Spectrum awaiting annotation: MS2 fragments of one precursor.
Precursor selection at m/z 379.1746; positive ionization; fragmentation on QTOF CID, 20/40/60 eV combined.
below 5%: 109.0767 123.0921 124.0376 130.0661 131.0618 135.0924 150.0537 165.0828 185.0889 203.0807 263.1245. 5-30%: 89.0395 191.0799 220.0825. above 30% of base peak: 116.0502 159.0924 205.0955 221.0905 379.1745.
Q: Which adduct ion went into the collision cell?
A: [M+H]+
Q: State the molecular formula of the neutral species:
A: C19H21F3N4O
Q: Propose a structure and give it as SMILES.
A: n1(CC(F)(F)F)nc(C)c(C2COCCN2Cc2ccc(C#N)cc2)c1C
